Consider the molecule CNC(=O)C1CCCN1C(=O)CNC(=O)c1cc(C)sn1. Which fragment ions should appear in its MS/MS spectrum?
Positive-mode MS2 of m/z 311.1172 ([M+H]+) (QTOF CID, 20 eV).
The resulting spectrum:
MZ, rel_int
129.103, 999
70.065, 266
155.028, 239
183.023, 100
126.001, 30
280.075, 28
CCS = 171.6
